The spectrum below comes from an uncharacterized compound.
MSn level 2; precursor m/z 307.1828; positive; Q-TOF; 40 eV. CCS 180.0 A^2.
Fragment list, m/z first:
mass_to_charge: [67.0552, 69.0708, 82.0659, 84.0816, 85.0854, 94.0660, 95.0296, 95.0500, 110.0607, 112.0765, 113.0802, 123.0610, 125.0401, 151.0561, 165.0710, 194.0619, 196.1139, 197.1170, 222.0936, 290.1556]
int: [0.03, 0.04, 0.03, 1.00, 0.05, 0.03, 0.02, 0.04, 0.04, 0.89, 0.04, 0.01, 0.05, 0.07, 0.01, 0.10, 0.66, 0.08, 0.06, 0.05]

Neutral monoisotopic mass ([M+H]+): 307.1828 - 1.0073 = 306.1755 Da
Accurate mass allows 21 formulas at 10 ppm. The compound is C17H23FN2O2 (+3.8 ppm, 7 rings plus double bonds).
Explained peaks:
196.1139 C11H15FNO+, loss of C6H9NO
194.0619 C10H9FNO2+, loss of C7H15N
151.0561 C9H8FO+, loss of C8H16N2O
112.0765 C6H10NO+, loss of C11H14FNO
84.0816 C5H10N+, loss of C12H14FNO2; tetrahydropyridinium (piperidine type)
Which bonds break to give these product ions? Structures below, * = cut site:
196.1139 *N1CCC(Oc2ccc(F)cc2)CC1
112.0765 *C(=O)C1CCC(N)C1
84.0816 *C1CCC(N)C1
The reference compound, NC1CCC(C(=O)N2CCC(Oc3ccc(F)cc3)CC2)C1, has the formula C17H23FN2O2.
